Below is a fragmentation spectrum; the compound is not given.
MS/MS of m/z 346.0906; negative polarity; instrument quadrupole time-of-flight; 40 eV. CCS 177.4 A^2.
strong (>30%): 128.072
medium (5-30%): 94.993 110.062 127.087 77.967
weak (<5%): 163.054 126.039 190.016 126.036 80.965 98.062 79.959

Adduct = [M-H]-
Formula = C13H21N3O4S2
Smiles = CCc1cnc(CCNS(=O)(=O)N2CCCC(C(=O)O)C2)s1
Name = 1-{[2-(5-ethyl-1,3-thiazol-2-yl)ethyl]sulfamoyl}piperidine-3-carboxylic acid
